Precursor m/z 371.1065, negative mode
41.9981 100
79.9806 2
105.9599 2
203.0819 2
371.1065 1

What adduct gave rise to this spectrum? [M-H]-
What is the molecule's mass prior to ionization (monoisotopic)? 372.1144
What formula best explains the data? C19H20N2O4S
Assign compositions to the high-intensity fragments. 41.9981 CNO-
The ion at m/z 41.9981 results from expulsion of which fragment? C18H19NO3S
Signature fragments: 41.9981 = cyanate
Report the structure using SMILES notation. Cc1ccccc1CS(=O)(=O)NC(=O)CN1CCc2ccccc2C1=O
MS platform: Orbitrap ID-X
CE: NCE 45%
